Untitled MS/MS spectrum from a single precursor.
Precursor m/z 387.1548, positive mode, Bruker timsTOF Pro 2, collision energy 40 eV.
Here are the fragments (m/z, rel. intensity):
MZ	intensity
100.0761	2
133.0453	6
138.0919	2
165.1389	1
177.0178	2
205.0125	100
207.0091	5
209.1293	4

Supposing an [M+H]+ ion, M works out to 387.1548 - 1.0073 = 386.1475 Da.
Formula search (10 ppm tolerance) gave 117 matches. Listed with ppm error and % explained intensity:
C16H18F4N6O -0.8 ppm, 98%
C13H22N8O4S -2.5 ppm, 100%
C12H25F2N6O2PS +2.6 ppm, 100%
C21H23FN2O2S +2.8 ppm, 100%
C13H19FN8O5 +3.3 ppm, 100%
Spectrum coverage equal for C21H23FN2O2S and C13H22N8O4S. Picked C21H23FN2O2S, +2.8 ppm, RDBE 11.
Product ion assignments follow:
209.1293 C11H17N2O2+, loss of C10H7FS
205.0125 C11H6FOS+, loss of C10H18N2O
Q: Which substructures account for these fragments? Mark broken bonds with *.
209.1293 *C(=O)N1CCC(N2CCCCC2=O)CC1
205.0125 *C(=O)c1ccc(-c2ccc(F)cc2)s1
Compound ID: 1'-[5-(4-fluorophenyl)thiophene-2-carbonyl]-[1,4'-bipiperidin]-2-one; molecular formula C21H23FN2O2S; SMILES O=C(c1ccc(-c2ccc(F)cc2)s1)N1CCC(N2CCCCC2=O)CC1
